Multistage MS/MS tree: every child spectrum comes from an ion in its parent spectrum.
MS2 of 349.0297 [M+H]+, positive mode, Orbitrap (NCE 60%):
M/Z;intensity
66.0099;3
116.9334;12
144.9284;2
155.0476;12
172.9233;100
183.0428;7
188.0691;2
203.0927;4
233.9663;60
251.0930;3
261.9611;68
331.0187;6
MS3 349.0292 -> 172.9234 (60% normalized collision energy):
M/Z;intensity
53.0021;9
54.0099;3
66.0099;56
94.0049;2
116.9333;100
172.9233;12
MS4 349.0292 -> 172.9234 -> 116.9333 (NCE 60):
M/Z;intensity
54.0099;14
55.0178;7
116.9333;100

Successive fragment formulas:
C14H14BrN4O2+ -(C9H12N4)-> C5H2BrO2+ -(C2O2)-> C3H2Br+
formula: C14H13BrN4O2
name: 5-BROMO-N-[2-(PROPAN-2-YL)-[1,2,4]TRIAZOLO[1,5-A]PYRIDIN-8-YL]FURAN-2-CARBOXAMIDE
smiles: CC(C)c1nc2c(NC(=O)c3ccc(Br)o3)cccn2n1
